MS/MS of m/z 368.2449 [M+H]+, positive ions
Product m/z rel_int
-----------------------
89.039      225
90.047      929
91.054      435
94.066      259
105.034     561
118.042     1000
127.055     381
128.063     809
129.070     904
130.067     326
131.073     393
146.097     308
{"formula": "C21H29N5O", "fragments": "129.070 C10H9+; 128.063 C10H8+; 118.042 C6H4N3+; 105.034 C7H5O+; 90.047 C7H6+", "smiles": "CC(C)(C)n1cc(CN(Cc2ccc(C(=O)NC3CC3)cc2)C2CC2)nn1", "instrument": "Bruker timsTOF Pro 2", "collision_energy": "60 eV", "ccs": "194.9"}
